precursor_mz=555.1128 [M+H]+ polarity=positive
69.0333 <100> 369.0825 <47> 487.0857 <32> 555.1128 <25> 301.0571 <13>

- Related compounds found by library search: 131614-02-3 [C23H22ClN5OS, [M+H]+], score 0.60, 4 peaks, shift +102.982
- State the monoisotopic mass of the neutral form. 554.1036
- Possible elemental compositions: C20H31Cl2F3N2O4S2 (+0.2 ppm), C24H19F5N4O4S (+1.5 ppm), C27H18F4N4O3S (+3.5 ppm), C29H22N4O4S2 (-4.9 ppm); 399 CHNOPSFCl formulas within 5 ppm
- Top-ranked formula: C27H18F4N4O3S
- Rings/DBs: 19
- Does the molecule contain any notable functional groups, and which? amide; nitrile; benzene ring; thiazole; trifluoromethyl; aryl fluoride
- Enter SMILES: N#Cc1c(Oc2ccc(F)c(NC(=O)Cc3cccc(C(F)(F)F)c3)c2)ccc2nc(NC(=O)C3CC3)sc12
- MS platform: Orbitrap ID-X
- CE: NCE 20%
